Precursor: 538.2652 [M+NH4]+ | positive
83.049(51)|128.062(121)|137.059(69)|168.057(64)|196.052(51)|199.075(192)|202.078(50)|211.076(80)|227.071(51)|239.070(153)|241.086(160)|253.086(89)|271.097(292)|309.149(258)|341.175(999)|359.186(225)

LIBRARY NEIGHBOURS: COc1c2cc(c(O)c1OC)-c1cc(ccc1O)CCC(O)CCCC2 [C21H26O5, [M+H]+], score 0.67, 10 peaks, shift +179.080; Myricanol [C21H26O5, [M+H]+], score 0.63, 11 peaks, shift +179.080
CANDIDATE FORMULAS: C27H36O10 (+1.0 ppm), C28H38ClFN2O2S (-2.5 ppm), C13H33F5N10O4S (-2.6 ppm), C19H41ClN4O8S (-3.8 ppm), C25H42Cl2N2O3S (+3.9 ppm); 157 CHNOPSFCl formulas within 5 ppm
FORMULA: C27H36O10
PRECURSOR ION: C27H40NO10+
CLASS: Cyclic diarylheptanoids
NP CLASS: Shikimates and Phenylpropanoids / Diarylheptanoids / Biaryl type diarylheptanoids
SMILES: COc1c2cc(c(OC3OC(CO)C(O)C(O)C3O)c1OC)CCCCC(O)CCc1ccc(O)c-2c1
NAME: Myricanol-15-glucoside
MAIN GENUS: Morella
INSTRUMENT: Orbitrap ID-X, MSn scans merged into one pseudo-MS2
COLLISION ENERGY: stepped or merged NCE 20/30/40/60
